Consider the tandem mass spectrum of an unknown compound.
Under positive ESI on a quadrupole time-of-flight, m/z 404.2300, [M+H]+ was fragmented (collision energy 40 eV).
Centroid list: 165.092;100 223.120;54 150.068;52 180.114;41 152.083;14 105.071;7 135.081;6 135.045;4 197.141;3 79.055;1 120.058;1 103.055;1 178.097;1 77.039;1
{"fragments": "223.120 C10H15N4O2+, 180.114 C9H14N3O+, 165.092 C10H13O2+, 152.083 C7H10N3O+, 150.068 C7H8N3O+, 135.081 C9H11O+, 135.045 C8H7O2+, 105.071 C8H9+", "formula": "C20H29N5O4", "rdbe": "9", "smiles": "c1(OC)ccc(OC)cc1C(C)NC(=O)NCCCn1nc2n(c1=O)CCCC2"}
